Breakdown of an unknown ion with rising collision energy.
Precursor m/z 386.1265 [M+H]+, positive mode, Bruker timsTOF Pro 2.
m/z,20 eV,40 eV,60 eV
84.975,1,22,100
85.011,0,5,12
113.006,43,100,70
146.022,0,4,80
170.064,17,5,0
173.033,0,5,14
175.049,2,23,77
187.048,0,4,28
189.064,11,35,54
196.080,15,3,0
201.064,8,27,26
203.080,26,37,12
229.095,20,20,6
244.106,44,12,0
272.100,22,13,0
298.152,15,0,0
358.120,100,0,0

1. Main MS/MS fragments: 272.100 C12H13F3N3O+, 244.106 C11H13F3N3+, 229.095 C11H12F3N2+, 203.080 C9H10F3N2+, 201.064 C9H8F3N2+, 189.064 C8H8F3N2+, 187.048 C8H6F3N2+, 175.049 C7H6F3N2+
2. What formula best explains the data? C16H18F3N5OS
3. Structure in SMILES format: CCc1nnsc1C(=O)N1CCCN(c2ccc(C(F)(F)F)cn2)CC1
